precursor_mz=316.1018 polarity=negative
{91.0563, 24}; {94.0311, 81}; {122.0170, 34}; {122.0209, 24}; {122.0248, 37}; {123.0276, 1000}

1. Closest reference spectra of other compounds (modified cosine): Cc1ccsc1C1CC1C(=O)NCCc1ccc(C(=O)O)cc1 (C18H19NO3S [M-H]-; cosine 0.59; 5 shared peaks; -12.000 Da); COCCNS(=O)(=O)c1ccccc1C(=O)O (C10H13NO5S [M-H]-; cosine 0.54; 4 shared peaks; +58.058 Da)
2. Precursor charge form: [M-H]-
3. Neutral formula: C17H19NO3S
4. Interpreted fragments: 123.0276 C7H7S-
5. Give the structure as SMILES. COc1cc(NC(=O)CSc2ccc(C)cc2)cc(OC)c1
6. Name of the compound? N-(3,5-dimethoxyphenyl)-2-[(4-methylphenyl)sulfanyl]acetamide
7. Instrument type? Bruker timsTOF Pro 2
8. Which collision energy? 60 eV
9. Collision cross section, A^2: 183.4
